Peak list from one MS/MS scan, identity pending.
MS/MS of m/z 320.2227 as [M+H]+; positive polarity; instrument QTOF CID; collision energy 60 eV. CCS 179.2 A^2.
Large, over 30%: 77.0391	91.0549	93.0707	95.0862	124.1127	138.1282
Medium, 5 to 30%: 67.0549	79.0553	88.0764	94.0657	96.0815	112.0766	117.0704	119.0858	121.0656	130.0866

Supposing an [M+H]+ ion, M works out to 320.2227 - 1.0073 = 319.2154 Da.
Considering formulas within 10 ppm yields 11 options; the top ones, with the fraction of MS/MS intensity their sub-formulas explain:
C12H29N7OS 0.0 ppm, 64%
C19H29NO3 +2.1 ppm, 100%
C13H30N5O2P +5.4 ppm, 64%
C17H26FN5 -5.6 ppm, 87%
C12H26FN7O2 +7.0 ppm, 64%
Unlike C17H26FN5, C19H29NO3 can explain m/z 112.0766, namely as C6H10NO+.
Fragment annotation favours C19H29NO3, with a +2.1 ppm error and RDBE of 6.
Fragment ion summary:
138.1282 C9H16N+, loss of C10H14O3
124.1127 C8H14N+, loss of C11H16O3
112.0766 C6H10NO+, loss of C13H20O2
95.0862 C7H11+, loss of C12H19NO3
93.0707 C7H9+, loss of C12H21NO3
91.0549 C7H7+, loss of C12H23NO3
77.0391 C6H5+, loss of C13H25NO3; phenyl
Answer: C19H29NO3, Cc1ccccc1OCC(O)CN1CCOC2(CCCCC2)C1
